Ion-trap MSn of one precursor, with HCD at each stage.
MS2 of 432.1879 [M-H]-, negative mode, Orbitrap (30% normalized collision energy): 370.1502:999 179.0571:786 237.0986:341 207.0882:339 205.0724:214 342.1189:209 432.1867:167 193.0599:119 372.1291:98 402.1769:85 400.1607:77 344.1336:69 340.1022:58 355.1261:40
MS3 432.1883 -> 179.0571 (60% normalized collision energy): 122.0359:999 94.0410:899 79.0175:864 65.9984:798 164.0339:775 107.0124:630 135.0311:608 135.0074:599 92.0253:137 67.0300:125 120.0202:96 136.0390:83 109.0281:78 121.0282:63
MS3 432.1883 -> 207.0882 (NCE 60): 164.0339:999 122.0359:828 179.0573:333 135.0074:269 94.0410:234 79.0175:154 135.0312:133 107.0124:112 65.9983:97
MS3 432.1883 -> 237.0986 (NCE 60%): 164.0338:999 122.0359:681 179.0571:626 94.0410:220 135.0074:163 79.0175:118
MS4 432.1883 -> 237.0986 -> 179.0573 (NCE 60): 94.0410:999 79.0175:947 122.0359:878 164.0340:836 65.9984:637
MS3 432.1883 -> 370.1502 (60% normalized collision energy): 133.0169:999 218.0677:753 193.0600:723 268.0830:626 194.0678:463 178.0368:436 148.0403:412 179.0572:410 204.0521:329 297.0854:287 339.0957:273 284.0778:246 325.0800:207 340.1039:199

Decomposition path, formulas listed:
C20H26N5O6- -(C13H19NO4)-> C7H7N4O2-
C20H26N5O6- -(C11H15NO4)-> C9H11N4O2-
C20H26N5O6- -(C10H13NO3)-> C10H13N4O3- -(C3H6O)-> C7H7N4O2-
C20H26N5O6- -(C2H6O2)-> C18H20N5O4-
FORMULA	C20H27N5O6
SMILES	COCCn1c(NC(CO)c2ccc(OC)c(OC)c2)nc2c1c(=O)n(C)c(=O)n2C
NAME	Sdz mks 492
